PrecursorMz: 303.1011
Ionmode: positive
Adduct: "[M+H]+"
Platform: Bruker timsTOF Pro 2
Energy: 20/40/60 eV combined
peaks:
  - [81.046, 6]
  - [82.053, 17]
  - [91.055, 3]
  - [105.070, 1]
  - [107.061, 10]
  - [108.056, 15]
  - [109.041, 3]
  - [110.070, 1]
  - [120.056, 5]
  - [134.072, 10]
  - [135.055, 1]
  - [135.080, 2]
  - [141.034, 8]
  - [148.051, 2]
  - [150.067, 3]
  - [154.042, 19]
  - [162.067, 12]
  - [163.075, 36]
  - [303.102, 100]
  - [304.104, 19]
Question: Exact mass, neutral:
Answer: 302.0934
Question: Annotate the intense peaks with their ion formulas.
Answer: 154.042 C8H9ClN+; 108.056 C5H6N3+; 82.053 C4H6N2+
Question: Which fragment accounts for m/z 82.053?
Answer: C4H6N2+
Question: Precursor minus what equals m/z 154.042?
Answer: C7H7N3O
Question: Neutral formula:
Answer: C15H15ClN4O
Question: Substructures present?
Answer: aniline nitrogen; benzene ring; pyrazole; aryl chloride
Question: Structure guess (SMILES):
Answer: Cc1ccc(Cl)c(NCc2cc(-c3cnn(C)c3)no2)c1
